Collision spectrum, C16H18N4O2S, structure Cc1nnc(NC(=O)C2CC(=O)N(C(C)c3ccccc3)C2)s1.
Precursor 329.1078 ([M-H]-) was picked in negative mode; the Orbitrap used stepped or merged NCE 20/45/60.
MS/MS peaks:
|mz|Intensity|
|-----|-----|
|256.1092|100|
|329.1079|87|
|114.0127|10|
|202.0871|10|
|41.9980|6|
|41.0140|5|
|122.0118|5|
|123.0197|3|
|57.9751|3|
|152.0462|2|
|96.0086|2|
|174.0923|2|
